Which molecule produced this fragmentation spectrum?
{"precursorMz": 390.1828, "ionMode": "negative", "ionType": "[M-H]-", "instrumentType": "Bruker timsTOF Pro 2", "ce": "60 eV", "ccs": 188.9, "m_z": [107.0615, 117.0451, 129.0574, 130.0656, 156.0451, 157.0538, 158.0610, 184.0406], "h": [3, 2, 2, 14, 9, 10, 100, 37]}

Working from [M-H]-: M = 390.1828 + 1.0073 = 391.1901 Da.
80 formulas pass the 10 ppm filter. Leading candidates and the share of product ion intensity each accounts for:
C16H25N9OS -0.5 ppm, 100%
C23H25N3O3 +1.2 ppm, 100%
C20H26FN3O4 -1.7 ppm, 100%
Fragment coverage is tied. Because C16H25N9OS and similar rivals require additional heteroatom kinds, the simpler C23H25N3O3 is chosen (+1.2 ppm; RDBE 13).
The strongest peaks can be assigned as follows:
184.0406 C11H6NO2-, loss of C12H18N2O
158.0610 C10H8NO-, loss of C13H16N2O2
157.0538 C10H7NO-, loss of C13H17N2O2
156.0451 C10H6NO-, loss of C13H18N2O2
130.0656 C9H8N-, loss of C14H16N2O3
107.0615 C6H7N2-, loss of C17H17NO3
We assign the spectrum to N-{2-[4-(hydroxymethyl)piperidin-1-yl]phenyl}-2-(2-oxo-1,2-dihydroquinolin-3-yl)acetamide, formula C23H25N3O3, SMILES O=C(Cc1cc2ccccc2[nH]c1=O)Nc1ccccc1N1CCC(CO)CC1.
